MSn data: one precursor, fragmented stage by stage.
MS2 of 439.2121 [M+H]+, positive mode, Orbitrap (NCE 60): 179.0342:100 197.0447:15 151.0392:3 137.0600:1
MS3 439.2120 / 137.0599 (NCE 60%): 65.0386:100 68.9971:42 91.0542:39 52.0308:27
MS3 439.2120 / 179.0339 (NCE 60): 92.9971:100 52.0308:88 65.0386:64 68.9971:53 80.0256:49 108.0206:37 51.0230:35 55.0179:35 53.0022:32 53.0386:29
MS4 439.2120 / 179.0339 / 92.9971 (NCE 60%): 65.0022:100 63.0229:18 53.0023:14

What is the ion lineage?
C26H31O6+, minus C18H22O4 gives C8H9O2+
C26H31O6+, minus C17H24O2 gives C9H7O4+
Q: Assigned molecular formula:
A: C26H30O6
Q: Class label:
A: Phenylpropanoids and polyketides > Flavonoids > Flavans
Q: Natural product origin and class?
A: Shikimates and Phenylpropanoids / Flavonoids
Q: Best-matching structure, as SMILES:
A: C=C(C)C(CC=C(C)C)Cc1c(O)cc(OC)c2c1OC(c1ccc(O)cc1O)CC2=O
Q: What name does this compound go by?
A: Kurarinone
Q: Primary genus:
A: Sophora
